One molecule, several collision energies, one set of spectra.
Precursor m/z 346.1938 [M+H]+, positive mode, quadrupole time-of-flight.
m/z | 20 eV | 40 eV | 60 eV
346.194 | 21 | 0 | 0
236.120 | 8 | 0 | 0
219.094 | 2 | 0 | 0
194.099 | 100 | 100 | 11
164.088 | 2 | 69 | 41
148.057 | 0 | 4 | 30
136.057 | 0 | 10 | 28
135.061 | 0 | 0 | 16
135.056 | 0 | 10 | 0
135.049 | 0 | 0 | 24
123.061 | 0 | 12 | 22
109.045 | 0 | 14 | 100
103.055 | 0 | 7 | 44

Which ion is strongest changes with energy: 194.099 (C11H13FNO+) at the low end, 109.045 (C7H6F+) at the high end.
- Fragment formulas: 194.099 C11H13FNO+; 164.088 C10H11FN+; 148.057 C9H7FN+; 136.057 C8H7FN+; 135.061 C9H8F+; 135.049 C8H6FN+; 123.061 C8H8F+; 109.045 C7H6F+
- So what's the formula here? C19H24FN3O2
- Structure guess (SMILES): Fc1ccccc1C1CN(Cc2noc(C3CCCCC3)n2)CCO1
